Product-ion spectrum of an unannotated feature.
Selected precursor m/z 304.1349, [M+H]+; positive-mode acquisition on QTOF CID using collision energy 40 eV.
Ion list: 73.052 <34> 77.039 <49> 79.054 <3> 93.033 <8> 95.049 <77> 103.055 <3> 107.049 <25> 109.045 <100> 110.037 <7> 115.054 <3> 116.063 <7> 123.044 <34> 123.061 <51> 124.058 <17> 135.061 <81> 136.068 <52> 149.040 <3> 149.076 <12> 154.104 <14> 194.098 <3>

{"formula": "C17H18FNO3", "smiles": "O=C(COc1ccccc1O)NCCCc1cccc(F)c1"}
